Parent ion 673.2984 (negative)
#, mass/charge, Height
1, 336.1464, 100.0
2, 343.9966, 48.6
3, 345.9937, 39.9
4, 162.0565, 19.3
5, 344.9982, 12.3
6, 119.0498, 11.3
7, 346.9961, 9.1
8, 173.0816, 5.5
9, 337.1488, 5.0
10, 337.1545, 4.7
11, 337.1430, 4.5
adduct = [2M-H]-
neutral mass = 337.1539
formula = C18H19N5O2
rdbe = 12
smiles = c1c(O)cccc1C(C)NC(=O)Nc1ccnn1-c1cc(C)ccn1
instrument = Bruker timsTOF Pro 2
collision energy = stepped 20/40/60 eV
ccs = 240.7
